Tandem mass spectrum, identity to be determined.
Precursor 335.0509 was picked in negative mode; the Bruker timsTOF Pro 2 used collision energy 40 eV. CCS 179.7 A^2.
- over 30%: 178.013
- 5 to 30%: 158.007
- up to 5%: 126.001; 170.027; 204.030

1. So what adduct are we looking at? [M-H]-
2. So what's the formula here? C15H13FN2O4S
3. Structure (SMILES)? O=C(O)C1CN(C(=O)c2csc(-c3ccccc3F)n2)CCO1
4. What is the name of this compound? 4-[2-(2-fluorophenyl)-1,3-thiazole-4-carbonyl]morpholine-2-carboxylic acid
